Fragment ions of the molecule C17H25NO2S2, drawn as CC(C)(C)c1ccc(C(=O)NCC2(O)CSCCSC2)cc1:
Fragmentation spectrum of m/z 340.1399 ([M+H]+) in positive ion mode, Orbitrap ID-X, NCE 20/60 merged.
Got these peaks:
{70.065, 24} C4H8N+
{85.010, 36} C4H5S+
{91.054, 22}
{99.026, 58} C5H7S+
{105.070, 30}
{116.982, 41} C4H5S2+
{145.014, 558} C6H9S2+
{146.072, 59} C10H10O+
{161.096, 999} C11H13O+
{322.129, 650} C17H24NOS2+
